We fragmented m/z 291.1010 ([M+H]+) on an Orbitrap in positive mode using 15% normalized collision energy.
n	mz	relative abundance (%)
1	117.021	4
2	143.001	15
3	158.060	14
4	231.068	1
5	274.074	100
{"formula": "C14H15ClN4O", "precursor_ion": "C14H16ClN4O+", "neutral_losses": "H3N (ammonia) to 274.074", "rdbe": "9", "smiles": "Cn1ncc(Cl)c1C(=O)NC1Cc2ccccc2C1N"}
